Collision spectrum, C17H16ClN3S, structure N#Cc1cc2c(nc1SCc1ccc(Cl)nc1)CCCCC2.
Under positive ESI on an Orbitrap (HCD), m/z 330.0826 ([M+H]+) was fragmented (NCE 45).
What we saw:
abundant, >30% at m/z 126.0104 [C6H5ClN+],127.0182 [C6H6ClN+],173.1075 [C11H13N2+],261.1261,297.1029.
less abundant, 5-30% at m/z 157.9826 [C6H5ClNS+],204.0716 [C11H12N2S+],262.1341,294.1062 [C17H16N3S+],296.0951,330.0825 [C17H17ClN3S+].
